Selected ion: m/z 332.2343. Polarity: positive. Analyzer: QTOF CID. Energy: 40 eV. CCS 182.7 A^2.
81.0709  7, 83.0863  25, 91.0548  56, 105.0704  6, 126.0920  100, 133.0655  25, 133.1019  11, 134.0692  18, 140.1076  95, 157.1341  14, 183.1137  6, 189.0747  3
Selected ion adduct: [M+H]+. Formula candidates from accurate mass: C12H29N9S (+1.1 ppm), C19H29N3O2 (+3.2 ppm), C16H30F5N (-8.5 ppm); 13 CHNOPSFCl formulas within 10 ppm. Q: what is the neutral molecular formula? C19H29N3O2. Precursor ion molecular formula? C19H30N3O2+. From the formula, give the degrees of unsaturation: 7. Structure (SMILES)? CNC(=O)C1CCC(NC(=O)NC(c2ccccc2)C(C)C)CC1. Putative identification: N-methyl-4-{[(2-methyl-1-phenylpropyl)carbamoyl]amino}cyclohexane-1-carboxamide.
